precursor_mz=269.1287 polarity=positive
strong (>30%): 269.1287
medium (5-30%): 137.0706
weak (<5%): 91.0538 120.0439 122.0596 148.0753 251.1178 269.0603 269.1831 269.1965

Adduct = [M+H]+
Neutral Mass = 268.1212
Formula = C16H16N2O2
Groups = amide; alcohol; benzene ring; pyridine
Smiles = N(C(=O)c1ccc(C)nc1)C1c2ccccc2CC1O
Instrument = Orbitrap ID-X
Collision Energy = 20% (normalized)
